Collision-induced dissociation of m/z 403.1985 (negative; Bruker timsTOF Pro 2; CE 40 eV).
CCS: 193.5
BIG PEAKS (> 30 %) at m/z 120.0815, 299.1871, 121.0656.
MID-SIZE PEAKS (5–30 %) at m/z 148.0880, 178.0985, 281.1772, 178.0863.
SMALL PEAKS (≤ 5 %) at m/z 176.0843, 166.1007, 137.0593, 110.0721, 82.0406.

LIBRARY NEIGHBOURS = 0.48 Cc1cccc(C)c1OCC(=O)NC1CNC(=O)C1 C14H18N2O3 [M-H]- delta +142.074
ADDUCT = [M+HCOO]-
CANDIDATE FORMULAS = C17H28F2N4S (+0.1 ppm), C19H26N4O3 (-0.5 ppm), C19H29ClF2N2 (+4.4 ppm); 46 CHNOPSFCl formulas within 10 ppm
FORMULA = C19H26N4O3
FRAGMENTS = 299.1871 C17H23N4O-, 178.0985 C9H12N3O-, 148.0880 C8H10N3-, 121.0656 C8H9O-, 120.0815 C8H10N-
SMILES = Cc1cc(C)cc(OCC(=O)NCC2CC(c3nncn3C)CC2O)c1
